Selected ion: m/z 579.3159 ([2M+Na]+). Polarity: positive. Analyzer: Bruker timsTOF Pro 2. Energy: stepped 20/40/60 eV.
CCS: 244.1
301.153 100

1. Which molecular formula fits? C15H22N2O3
